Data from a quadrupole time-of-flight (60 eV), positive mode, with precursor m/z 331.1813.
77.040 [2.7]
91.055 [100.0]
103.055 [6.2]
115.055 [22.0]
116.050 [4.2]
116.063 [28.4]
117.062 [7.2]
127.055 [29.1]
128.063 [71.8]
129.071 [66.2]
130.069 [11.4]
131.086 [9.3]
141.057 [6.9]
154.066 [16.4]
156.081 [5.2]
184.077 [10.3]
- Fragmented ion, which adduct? [M+H]+
- Monoisotopic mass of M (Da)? 330.1732
- So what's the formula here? C22H22N2O
- Give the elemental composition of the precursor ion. C22H23N2O+
- Identify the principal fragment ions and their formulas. 129.071 C10H9+, 128.063 C10H8+, 127.055 C10H7+, 116.063 C9H8+, 91.055 C7H7+
- Which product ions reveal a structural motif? 91.055 = benzyl/tropylium
- Structure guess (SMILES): O=C(c1cc2c(C3CC3)cccc2[nH]1)N1CC(Cc2ccccc2)C1
- Which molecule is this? 2-(3-benzylazetidine-1-carbonyl)-4-cyclopropyl-1H-indole
